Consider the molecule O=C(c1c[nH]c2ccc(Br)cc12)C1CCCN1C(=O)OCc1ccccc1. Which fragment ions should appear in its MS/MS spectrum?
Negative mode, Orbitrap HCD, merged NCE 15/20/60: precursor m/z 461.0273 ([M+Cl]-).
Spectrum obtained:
78.9183(100) / 425.0507(79) / 244.9720(28) / 220.9480(10) / 288.9988(5) / 217.9608(5) / 273.0031(5) / 193.9606(4) / 260.9669(3) / 221.9558(2)
